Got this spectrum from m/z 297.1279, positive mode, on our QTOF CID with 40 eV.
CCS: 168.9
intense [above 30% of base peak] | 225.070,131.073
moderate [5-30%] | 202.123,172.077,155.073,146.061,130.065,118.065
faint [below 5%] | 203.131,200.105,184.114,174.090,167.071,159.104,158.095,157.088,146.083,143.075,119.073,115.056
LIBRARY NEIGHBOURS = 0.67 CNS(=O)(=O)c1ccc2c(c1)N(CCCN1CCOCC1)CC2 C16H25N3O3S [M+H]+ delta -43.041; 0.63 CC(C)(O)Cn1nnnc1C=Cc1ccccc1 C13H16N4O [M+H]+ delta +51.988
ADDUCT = [M+H]+
CANDIDATE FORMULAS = C19H17FO2 (-2.1 ppm), C12H14F2N6O (+3.1 ppm), C14H20N2O3S (+3.9 ppm), C14H23ClF2S (+9.9 ppm); 35 CHNOPSFCl formulas within 10 ppm
FORMULA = C14H20N2O3S
FRAGMENTS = 225.070 C10H13N2O2S+; 202.123 C13H16NO+; 172.077 C11H10NO+; 131.073 C9H9N+; 130.065 C9H8N+
GROUPS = aniline nitrogen; sulfonamide; benzene ring
SMILES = CNS(=O)(=O)c1ccc2c(c1)N(CC1CCOC1)CC2
